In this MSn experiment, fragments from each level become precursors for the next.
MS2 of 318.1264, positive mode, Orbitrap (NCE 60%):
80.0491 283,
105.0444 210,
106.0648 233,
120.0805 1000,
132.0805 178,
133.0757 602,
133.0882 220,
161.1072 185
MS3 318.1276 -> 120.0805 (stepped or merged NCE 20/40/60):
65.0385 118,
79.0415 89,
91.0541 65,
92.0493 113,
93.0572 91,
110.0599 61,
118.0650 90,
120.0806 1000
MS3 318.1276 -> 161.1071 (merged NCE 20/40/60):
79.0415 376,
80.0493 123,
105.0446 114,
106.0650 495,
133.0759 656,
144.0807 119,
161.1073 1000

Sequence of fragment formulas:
C16H20N3O2S+ -(C8H10N2O2S)-> C8H10N+
C16H20N3O2S+ -(C6H7NO2S)-> C10H13N2+
- Note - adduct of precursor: [M+H]+
- Deduce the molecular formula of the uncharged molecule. C16H19N3O2S
- What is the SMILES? Nc1ccc(S(=O)(=O)N2CCCCC2c2cccnc2)cc1
